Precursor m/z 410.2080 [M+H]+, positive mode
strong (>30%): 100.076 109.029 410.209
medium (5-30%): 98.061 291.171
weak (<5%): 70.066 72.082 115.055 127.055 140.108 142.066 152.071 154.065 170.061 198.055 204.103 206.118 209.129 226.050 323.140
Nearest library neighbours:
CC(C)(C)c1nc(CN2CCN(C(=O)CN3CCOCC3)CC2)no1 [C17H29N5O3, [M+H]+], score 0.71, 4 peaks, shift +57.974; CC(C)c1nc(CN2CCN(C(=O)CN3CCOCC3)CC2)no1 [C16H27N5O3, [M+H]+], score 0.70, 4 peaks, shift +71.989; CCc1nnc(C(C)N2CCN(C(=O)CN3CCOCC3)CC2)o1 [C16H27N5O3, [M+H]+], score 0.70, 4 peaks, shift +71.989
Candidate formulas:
C23H27N3O4 (+1.4 ppm), C23H27F4NO (-5.3 ppm), C18H33F2N3OS2 (-6.3 ppm), C18H25F2N7O2 (-7.5 ppm), C28H27NO2 (-8.4 ppm); 87 CHNOPSFCl formulas within 10 ppm
Proposed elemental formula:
C23H27N3O4
Which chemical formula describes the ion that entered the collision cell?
C23H28N3O4+
Peak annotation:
291.171 C16H23N2O3+, 226.050 C13H8NO3+, 109.029 C6H5O2+, 100.076 C5H10NO+, 98.061 C5H8NO+
Calculate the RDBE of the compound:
12
Structure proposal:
N#Cc1cccc(OCc2ccoc2C(=O)N2CCCC(CN3CCOCC3)C2)c1
Instrument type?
Bruker timsTOF Pro 2
Which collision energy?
20/40/60 eV combined
CCS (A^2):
191.2
